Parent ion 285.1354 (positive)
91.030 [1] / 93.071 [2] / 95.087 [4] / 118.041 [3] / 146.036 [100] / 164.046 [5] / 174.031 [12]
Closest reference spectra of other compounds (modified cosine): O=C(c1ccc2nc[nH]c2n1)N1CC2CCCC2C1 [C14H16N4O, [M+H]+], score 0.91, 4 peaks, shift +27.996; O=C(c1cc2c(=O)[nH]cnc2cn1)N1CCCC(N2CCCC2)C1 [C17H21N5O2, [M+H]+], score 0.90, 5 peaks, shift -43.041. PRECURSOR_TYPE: [M+H]+. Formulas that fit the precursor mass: C7H18ClFN8O (+1.8 ppm), C15H16N4O2 (+2.8 ppm), C11H22ClFN2O3 (-7.7 ppm); 26 CHNOPSFCl formulas within 10 ppm. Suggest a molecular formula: C15H16N4O2. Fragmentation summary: 174.031 C8H4N3O2+; 146.036 C7H4N3O+; 118.041 C6H4N3+; 95.087 C7H11+. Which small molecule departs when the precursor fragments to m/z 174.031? C7H13N. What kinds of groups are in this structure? amide, pyridine, pyrimidine. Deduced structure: O=C(NCC1(C2CC2)CC1)c1cc2c(=O)[nH]cnc2cn1. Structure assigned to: N-({[1,1'-bi(cyclopropane)]-1-yl}methyl)-4-oxo-3H,4H-pyrido[3,4-d]pyrimidine-6-carboxamide. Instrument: Bruker timsTOF Pro 2. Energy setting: 40 eV.
